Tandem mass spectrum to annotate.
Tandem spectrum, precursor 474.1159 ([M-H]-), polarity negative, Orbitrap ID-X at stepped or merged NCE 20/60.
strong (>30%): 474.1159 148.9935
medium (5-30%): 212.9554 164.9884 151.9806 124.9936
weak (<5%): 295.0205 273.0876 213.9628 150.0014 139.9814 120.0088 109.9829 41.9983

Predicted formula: C22H25N3O5S2. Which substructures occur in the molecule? amide; sulfonamide; benzene ring; piperidine; thiazole. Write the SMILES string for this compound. CCOc1ccc(CNC(=O)C2CCN(S(=O)(=O)c3ccc4[nH]c(=O)sc4c3)CC2)cc1. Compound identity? N-[(4-ETHOXYPHENYL)METHYL]-1-[(2-OXO-2,3-DIHYDRO-1,3-BENZOTHIAZOL-6-YL)SULFONYL]PIPERIDINE-4-CARBOXAMIDE.
